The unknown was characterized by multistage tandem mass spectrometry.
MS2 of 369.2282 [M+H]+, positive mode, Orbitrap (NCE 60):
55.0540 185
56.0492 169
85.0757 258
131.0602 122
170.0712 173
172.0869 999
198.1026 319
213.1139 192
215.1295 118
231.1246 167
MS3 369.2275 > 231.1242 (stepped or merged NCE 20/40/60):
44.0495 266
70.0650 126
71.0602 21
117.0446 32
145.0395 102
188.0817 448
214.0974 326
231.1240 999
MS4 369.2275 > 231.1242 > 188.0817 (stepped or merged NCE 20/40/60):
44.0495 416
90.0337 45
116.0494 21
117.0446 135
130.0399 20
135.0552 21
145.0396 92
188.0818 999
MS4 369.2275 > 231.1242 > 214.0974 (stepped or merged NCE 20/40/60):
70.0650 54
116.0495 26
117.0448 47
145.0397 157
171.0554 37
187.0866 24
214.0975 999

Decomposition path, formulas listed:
C21H29N4O2+ -(C9H14O)-> C12H15N4O+ -(C2H5N)-> C10H10N3O+
C21H29N4O2+ -(C9H14O)-> C12H15N4O+ -(H3N)-> C12H12N3O+
Q: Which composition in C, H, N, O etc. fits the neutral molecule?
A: C21H28N4O2
Q: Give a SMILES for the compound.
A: CCOC(=O)c1nc(N2CCN(C3CCCCC3)CC2)c2ccccc2n1
Q: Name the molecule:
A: ethyl 4-(4-cyclohexylpiperazin-1-yl)quinazoline-2-carboxylate
